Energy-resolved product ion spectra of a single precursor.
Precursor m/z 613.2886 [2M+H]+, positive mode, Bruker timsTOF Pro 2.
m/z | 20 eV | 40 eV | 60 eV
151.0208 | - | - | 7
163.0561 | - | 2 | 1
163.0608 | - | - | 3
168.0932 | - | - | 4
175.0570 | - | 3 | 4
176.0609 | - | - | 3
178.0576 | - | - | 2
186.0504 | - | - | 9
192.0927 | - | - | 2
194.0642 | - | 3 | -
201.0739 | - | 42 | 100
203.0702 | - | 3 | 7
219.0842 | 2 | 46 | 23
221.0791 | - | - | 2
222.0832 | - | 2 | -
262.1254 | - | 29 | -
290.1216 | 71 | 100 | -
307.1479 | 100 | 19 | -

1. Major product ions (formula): 290.1216 C16H20NO2S+; 262.1254 C15H20NOS+; 219.0842 C13H15OS+; 201.0739 C13H13S+
2. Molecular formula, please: C16H22N2O2S
3. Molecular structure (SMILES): Cc1ccc(SC2CCCC2)c(C(=O)NC(C)C(N)=O)c1
4. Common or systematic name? (2S)-2-{[2-(cyclopentylsulfanyl)-5-methylphenyl]formamido}propanamide
